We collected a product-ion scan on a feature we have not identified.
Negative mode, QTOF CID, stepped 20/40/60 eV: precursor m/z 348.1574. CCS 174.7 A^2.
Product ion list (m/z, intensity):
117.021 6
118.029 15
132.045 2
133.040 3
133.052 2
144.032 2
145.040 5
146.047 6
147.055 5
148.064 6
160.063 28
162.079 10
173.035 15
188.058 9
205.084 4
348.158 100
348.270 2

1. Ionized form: [M-H]-
2. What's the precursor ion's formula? C18H18N7O-
3. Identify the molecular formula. C18H19N7O
4. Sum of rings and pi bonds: 13
5. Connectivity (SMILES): n1cnc2nc[nH]c2c1N(C)CC(=O)NCCc1c[nH]c2ccccc12
